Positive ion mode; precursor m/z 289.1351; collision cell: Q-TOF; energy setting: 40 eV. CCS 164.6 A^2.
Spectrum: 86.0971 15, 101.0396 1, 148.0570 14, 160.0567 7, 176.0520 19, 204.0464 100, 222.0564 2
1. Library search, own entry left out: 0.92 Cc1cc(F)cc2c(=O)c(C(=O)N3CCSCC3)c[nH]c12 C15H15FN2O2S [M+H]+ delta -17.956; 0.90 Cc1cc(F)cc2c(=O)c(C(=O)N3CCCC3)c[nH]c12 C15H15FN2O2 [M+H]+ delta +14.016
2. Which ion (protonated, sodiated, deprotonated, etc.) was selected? [M+H]+
3. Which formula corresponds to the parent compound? C16H17FN2O2
4. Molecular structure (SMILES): Cc1cc(F)cc2c(=O)c(C(=O)N3CCCCC3)c[nH]c12
